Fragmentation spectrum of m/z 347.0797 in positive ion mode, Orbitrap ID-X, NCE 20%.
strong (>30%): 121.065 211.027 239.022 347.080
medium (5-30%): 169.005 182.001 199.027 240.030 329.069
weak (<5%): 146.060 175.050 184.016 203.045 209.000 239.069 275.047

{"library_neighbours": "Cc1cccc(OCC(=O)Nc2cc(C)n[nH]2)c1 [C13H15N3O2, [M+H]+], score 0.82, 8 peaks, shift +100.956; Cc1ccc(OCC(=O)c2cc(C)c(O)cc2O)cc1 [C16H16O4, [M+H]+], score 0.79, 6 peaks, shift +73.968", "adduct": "[M+H]+", "formula": "C17H15ClN2O4", "fragments": "329.069 C17H14ClN2O3+; 239.022 C10H8ClN2O3+; 211.027 C9H8ClN2O2+; 203.045 C10H7N2O3+; 199.027 C8H8ClN2O2+; 182.001 C8H5ClNO2+; 175.050 C9H7N2O2+; 121.065 C8H9O+", "smiles": "c12cc(C=NNC(=O)COc3ccc(C)cc3)c(Cl)cc1OCO2"}
